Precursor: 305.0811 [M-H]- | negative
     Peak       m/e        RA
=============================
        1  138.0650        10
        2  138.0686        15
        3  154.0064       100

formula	C14H15ClN4O2
fragments	154.0064 C7H5ClNO-
rdbe	9
smiles	c1cc(Cl)cc(C(=O)NCc2nnc(C3CCCO3)[nH]2)c1
instrument	Bruker timsTOF Pro 2
collision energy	40 eV
ccs	197.9
